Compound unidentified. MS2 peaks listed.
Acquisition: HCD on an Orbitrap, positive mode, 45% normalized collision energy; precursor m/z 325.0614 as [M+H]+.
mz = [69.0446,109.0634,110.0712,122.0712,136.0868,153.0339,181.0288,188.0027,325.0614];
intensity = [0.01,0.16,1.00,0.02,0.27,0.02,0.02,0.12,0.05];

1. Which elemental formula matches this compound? C14H14Cl2N4O
2. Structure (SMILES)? CC(C(=O)Nc1cc(Cl)ccc1Cl)N1CCn2ccnc21
